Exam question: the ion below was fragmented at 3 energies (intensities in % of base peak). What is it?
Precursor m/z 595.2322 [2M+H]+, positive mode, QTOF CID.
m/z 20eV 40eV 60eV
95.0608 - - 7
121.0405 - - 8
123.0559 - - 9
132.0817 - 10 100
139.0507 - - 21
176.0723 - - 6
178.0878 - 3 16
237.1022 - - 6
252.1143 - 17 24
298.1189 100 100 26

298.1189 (C16H16N3O3+) is most intense at low collision energy but is overtaken by 132.0817 (C9H10N+) at high collision energy.
Annotate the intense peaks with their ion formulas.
298.1189 C16H16N3O3+, 252.1143 C15H14N3O+, 178.0878 C10H12NO2+, 132.0817 C9H10N+
What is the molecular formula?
C16H15N3O3
Tentative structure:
C(=O)(Cc1cncnc1)N1CCc2ccccc2C1C(=O)O
